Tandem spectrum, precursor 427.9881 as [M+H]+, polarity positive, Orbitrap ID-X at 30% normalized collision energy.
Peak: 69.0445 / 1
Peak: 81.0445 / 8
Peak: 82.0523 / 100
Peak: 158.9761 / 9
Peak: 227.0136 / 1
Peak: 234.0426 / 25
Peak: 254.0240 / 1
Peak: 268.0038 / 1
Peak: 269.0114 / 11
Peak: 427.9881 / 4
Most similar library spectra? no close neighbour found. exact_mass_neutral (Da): 426.9813. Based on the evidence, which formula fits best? C18H13Cl4N3O. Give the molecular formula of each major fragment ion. 269.0114 C11H9Cl2N3O+; 234.0426 C11H9ClN3O+; 158.9761 C7H5Cl2+; 82.0523 C4H6N2+; 81.0445 C4H5N2+. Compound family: Benzene and substituted derivatives / Halobenzenes. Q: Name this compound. oxiconazole. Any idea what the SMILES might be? Clc1ccc(CON=C(Cn2ccnc2)c2ccc(Cl)cc2Cl)c(Cl)c1.
